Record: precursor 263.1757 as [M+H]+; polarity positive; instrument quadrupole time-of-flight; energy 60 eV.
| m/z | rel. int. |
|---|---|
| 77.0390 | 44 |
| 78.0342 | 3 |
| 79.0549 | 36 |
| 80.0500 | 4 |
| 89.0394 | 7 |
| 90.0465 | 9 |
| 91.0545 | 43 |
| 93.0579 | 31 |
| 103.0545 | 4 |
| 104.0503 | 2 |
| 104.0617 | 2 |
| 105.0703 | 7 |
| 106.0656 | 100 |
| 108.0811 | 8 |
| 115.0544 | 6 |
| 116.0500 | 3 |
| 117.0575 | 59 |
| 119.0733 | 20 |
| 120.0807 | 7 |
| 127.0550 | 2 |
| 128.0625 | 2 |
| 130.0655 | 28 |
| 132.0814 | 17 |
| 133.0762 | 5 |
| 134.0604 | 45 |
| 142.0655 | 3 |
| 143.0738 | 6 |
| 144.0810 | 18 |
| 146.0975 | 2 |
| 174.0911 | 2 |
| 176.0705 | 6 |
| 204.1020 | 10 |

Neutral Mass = 262.1681
Precursor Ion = C15H23N2O2+
Fragments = 144.0810 C10H10N+; 134.0604 C8H8NO+; 130.0655 C9H8N+; 119.0733 C8H9N+; 117.0575 C8H7N+; 106.0656 C7H8N+; 91.0545 C7H7+; 77.0390 C6H5+
Diagnostic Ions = 77.0390 = phenyl
Formula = C15H22N2O2
Rdbe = 6
Groups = amide, aniline nitrogen, benzene ring
Smiles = Cc1cc(NC2CCOC2)ccc1C(=O)NC(C)C
